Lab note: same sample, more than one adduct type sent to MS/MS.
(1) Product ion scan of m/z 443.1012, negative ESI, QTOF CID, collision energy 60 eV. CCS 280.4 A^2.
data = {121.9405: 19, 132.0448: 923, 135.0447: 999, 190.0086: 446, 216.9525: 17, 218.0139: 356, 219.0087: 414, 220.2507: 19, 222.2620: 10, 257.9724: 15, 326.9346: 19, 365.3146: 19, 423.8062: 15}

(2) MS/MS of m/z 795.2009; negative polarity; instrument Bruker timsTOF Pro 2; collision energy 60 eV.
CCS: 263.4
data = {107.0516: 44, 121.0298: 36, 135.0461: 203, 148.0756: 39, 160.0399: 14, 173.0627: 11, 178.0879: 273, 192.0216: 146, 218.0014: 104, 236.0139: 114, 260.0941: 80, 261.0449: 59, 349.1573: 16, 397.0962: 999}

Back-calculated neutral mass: 398.1030 from 443.1012 as [M+HCOO]-, 398.1041 from 795.2009 as [2M-H]-.
FORMULA: C21H19ClN2O4
FRAGMENTS: from the [2M-H]- precursor, 397.0962 C21H18ClN2O4-, 218.0014 C11H5ClNO2-, 192.0216 C10H7ClNO-, 178.0879 C10H12NO2-, 135.0461 C8H7O2-
SMILES: O=C(Cc1coc(-c2ccc(Cl)cc2)n1)N1CCOC(c2cccc(O)c2)C1
